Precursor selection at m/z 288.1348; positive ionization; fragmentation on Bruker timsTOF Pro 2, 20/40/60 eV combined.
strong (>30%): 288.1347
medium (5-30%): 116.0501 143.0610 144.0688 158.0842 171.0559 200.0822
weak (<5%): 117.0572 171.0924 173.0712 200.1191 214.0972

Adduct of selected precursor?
[M+H]+
From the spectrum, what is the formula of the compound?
C15H17N3O3
Can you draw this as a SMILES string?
O=C(c1ccc(-n2ccnc2)cc1)N1CCOC(CO)C1
What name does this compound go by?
[(2R)-4-[4-(1H-imidazol-1-yl)benzoyl]morpholin-2-yl]methanol
